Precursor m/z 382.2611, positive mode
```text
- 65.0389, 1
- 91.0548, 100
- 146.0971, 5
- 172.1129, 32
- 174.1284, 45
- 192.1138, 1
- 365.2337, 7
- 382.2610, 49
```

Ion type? [M+H]+. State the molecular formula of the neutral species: C22H31N5O. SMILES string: CCn1cc(C2NC(=O)CCC2NC2CCN(Cc3ccccc3)CC2)cn1. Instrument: Bruker timsTOF Pro 2. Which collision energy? stepped 20/40/60 eV. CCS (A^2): 195.1.
